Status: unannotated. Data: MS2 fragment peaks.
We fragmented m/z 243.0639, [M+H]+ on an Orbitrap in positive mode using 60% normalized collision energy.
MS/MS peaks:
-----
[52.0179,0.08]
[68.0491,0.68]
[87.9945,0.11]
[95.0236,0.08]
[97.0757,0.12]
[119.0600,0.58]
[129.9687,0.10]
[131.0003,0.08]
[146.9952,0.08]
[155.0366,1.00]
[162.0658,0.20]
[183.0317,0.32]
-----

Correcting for [M+H]+, the parent compound comes out at 243.0639 - 1.0073 = 242.0566 Da.
formula_candidates=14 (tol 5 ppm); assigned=C9H11ClN4O2; error=-1.8 ppm; rdbe=6
Working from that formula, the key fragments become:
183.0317 C8H8ClN2O+, loss of CH4N2O
162.0658 C8H8N3O+, loss of CH4ClNO
146.9952 C4H4ClN2O2+, loss of C5H8N2
131.0003 C4H4ClN2O+, loss of C5H8N2O
129.9687 C4HClNO2+, loss of C5H11N3
97.0757 C5H9N2+, loss of C4H3ClN2O2
95.0236 C4H3N2O+, loss of C5H9ClN2O
68.0491 C4H6N+, loss of C5H6ClN3O2
52.0179 C3H2N+, loss of C6H10ClN3O2
Substructures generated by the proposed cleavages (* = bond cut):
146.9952 *c1nc(O)nc(O)c1Cl
97.0757 *CN1CCCC1=N
68.0491 *CCCC(*)=N
52.0179 *CCC(*)=N
Confirmed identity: Tipiracil, C9H11ClN4O2, N=C1CCCN1Cc1nc(O)nc(O)c1Cl
